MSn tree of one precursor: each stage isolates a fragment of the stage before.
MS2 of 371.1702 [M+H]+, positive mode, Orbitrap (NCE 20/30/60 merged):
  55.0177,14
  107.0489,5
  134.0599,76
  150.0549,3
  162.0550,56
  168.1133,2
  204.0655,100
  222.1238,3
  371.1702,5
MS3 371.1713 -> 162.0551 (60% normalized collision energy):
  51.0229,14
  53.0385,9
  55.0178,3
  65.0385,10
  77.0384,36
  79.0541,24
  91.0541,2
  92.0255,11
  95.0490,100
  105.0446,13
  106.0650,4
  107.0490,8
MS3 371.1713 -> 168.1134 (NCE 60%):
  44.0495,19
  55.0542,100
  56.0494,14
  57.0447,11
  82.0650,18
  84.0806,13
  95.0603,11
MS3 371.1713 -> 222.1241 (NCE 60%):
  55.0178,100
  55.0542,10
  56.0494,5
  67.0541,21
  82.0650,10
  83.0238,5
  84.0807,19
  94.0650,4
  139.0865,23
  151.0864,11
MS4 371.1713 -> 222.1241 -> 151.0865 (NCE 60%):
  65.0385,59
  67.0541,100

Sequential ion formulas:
C19H23N4O4+ -(C10H15N3O2)-> C9H8NO2+
C19H23N4O4+ -(C11H9NO3)-> C8H14N3O+
C19H23N4O4+ -(C8H7NO2)-> C11H16N3O2+ -(C3H5NO)-> C8H11N2O+
What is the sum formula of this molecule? C19H22N4O4
Resolved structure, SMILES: c12ccccc1N(CCC(=O)N1CCCC(c3nc(C)no3)C1)C(=O)CO2
